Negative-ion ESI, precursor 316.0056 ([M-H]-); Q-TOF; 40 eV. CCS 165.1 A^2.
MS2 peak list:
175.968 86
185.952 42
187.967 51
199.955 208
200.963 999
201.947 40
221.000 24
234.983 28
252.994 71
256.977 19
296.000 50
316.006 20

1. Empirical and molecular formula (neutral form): C12H10Cl2FN3O2
2. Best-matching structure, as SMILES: NC(=O)C1CC(F)CN1c1nc2cc(Cl)cc(Cl)c2o1
